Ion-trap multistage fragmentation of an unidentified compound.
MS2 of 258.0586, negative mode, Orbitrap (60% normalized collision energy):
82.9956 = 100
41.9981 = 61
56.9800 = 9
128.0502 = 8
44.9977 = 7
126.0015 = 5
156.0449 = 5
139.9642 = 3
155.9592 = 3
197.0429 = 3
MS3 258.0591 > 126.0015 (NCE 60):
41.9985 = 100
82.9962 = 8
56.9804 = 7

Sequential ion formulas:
C14H12NO2S- -(C9H8O)-> C5H4NOS-
In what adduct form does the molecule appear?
[M-H]-
Formula:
C14H13NO2S
Propose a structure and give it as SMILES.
c1sccc1C(=O)NC1c2ccccc2CC1O
